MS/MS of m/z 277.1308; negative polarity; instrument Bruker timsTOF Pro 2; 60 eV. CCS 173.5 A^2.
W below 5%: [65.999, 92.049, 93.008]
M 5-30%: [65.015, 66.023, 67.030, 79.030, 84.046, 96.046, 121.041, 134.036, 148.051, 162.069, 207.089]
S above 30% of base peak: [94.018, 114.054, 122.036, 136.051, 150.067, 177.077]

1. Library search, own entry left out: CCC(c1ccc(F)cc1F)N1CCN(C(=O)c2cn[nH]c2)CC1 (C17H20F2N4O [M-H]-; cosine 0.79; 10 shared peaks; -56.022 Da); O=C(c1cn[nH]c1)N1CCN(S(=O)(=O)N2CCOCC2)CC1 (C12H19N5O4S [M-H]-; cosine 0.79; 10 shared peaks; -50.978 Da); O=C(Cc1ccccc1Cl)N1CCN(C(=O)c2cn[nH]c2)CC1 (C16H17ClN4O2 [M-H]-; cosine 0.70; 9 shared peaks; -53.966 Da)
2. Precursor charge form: [M-H]-
3. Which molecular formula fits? C13H18N4O3
4. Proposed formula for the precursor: C13H17N4O3-
5. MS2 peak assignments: 177.077 C8H9N4O-; 150.067 C7H8N3O-; 136.051 C6H6N3O-; 134.036 C6H4N3O-; 122.036 C5H4N3O-; 94.018 C4H2N2O-; 84.046 C4H6NO-; 67.030 C3H3N2-
6. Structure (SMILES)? O=C(c1cn[nH]c1)N1CCN(C(=O)C2CCCO2)CC1
7. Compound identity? 1-(oxolane-2-carbonyl)-4-(1H-pyrazole-4-carbonyl)piperazine
